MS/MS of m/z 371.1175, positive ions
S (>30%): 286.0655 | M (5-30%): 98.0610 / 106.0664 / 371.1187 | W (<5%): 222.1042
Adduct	[M+H]+
Neutral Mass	370.1100
Candidate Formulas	C18H18N4O3S (+0.7 ppm), C15H22ClF3N2OS (+2.4 ppm), C14H24Cl2F4O2 (+3.4 ppm), C14H24ClFN2O4S (-7.3 ppm), C9H21F3N4O6S (-8.6 ppm); 124 CHNOPSFCl formulas within 10 ppm
Formula	C18H18N4O3S
Smiles	O=C1CCCN1Cc1ccc(NS(=O)(=O)c2c[nH]c3ncccc23)cc1
Instrument	Bruker timsTOF Pro 2
Collision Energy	20 eV
Ccs	177.7
